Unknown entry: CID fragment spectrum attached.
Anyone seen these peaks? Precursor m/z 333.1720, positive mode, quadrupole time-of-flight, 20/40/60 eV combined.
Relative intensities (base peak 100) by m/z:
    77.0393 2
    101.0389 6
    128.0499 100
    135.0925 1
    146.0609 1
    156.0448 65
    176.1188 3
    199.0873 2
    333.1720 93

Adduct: [M+H]+
Neutral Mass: 332.1637
Precursor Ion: C20H21N4O+
Fragments: 156.0448 C10H6NO+, 128.0499 C9H6N+
Formula: C20H20N4O
Rdbe: 13
Groups: amide, aniline nitrogen, benzene ring, pyridine, piperazine
Smiles: Cc1ccnc(N2CCN(C(=O)c3cncc4ccccc34)CC2)c1
